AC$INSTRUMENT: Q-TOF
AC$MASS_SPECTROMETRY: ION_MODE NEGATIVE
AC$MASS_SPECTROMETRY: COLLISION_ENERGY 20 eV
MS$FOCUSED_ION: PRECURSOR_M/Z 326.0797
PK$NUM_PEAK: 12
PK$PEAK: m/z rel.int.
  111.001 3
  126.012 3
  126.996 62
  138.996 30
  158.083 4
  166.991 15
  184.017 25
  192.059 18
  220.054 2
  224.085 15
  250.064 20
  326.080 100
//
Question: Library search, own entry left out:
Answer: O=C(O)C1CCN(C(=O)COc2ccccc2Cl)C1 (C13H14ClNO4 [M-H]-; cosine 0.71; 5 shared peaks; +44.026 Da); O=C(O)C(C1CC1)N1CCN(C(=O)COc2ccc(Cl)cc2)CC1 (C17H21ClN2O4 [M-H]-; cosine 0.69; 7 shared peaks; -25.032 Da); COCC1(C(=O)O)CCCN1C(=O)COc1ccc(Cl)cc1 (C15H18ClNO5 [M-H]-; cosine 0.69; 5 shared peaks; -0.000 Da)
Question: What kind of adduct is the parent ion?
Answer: [M-H]-
Question: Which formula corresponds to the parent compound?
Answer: C15H18ClNO5
Question: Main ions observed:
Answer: 250.064 C13H13ClNO2-; 224.085 C12H15ClNO-; 192.059 C11H11ClN-; 184.017 C8H7ClNO2-; 166.991 C8H4ClO2-; 158.083 C7H12NO3-; 138.996 C7H4ClO-; 126.996 C6H4ClO-
Question: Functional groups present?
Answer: carboxylic acid; amide; methoxy; benzene ring; pyrrolidine; aryl chloride
Question: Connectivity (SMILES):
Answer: COCC1(C(=O)O)CCN(C(=O)COc2ccc(Cl)cc2)C1
Question: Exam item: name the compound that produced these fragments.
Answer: 1-[2-(4-chlorophenoxy)acetyl]-3-(methoxymethyl)pyrrolidine-3-carboxylic acid
